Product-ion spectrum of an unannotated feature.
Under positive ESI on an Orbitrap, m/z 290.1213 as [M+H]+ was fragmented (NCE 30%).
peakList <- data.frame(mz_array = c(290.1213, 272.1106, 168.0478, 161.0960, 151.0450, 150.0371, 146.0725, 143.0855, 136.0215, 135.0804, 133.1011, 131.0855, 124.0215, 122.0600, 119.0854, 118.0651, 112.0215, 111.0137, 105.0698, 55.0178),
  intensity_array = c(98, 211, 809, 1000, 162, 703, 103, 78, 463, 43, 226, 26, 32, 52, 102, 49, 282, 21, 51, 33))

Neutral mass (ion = [M+H]+): 290.1213 - 1.0073 = 289.1140 Da.
Filtering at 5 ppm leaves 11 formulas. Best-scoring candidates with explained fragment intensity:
C7H21FN5O2PS +0.9 ppm, 81%
C9H19N7S2 -1.1 ppm, 42%
C16H19NO2S +1.3 ppm, 100%
C13H20FNO3S -2.7 ppm, 93%
C11H20ClN5S +4.3 ppm, 66%
Going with C16H19NO2S here - most fragments fit it, +1.3 ppm off, RDBE 8.
Going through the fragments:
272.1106 C16H18NOS+, loss of water (H2O)
168.0478 C8H10NOS+, loss of C8H10O
161.0960 C11H13O+, loss of C5H7NOS
151.0450 C8H9NS+, loss of C8H11O2
150.0371 C8H8NS+, loss of C8H12O2
146.0725 C10H10O+, loss of C6H10NOS
136.0215 C7H6NS+, loss of C9H14O2
133.1011 C10H13+, loss of C6H7NO2S
112.0215 C5H6NS+, loss of C11H14O2
Final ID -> Cc1cccc(C)c1OCC(O)CSc1ccccn1 | C16H19NO2S
